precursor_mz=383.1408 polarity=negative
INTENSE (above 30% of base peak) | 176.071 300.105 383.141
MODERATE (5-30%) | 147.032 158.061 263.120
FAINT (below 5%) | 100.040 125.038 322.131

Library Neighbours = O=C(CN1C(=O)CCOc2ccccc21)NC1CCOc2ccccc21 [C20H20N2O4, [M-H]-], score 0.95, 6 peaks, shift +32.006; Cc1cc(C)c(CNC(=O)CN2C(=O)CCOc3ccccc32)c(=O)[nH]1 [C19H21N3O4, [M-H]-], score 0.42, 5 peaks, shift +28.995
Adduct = [M-H]-
Neutral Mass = 384.1485
Candidate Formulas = C21H21FN2O4 (-1.2 ppm), C10H24ClF3N6O4 (-4.9 ppm), C13H20N8O6 (-6.5 ppm), C14H24N8OS2 (-8.8 ppm); 114 CHNOPSFCl formulas within 10 ppm
Formula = C21H21FN2O4
Fragments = 300.105 C17H15FNO3-; 263.120 C14H16FN2O2-; 176.071 C10H10NO2-; 158.061 C10H8NO-; 147.032 C8H5NO2-
Smiles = O=C(CN1C(=O)CCOc2ccccc21)NC1CCCOc2ccc(F)cc21
Instrument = Bruker timsTOF Pro 2
Collision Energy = 20 eV
Ccs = 202.3
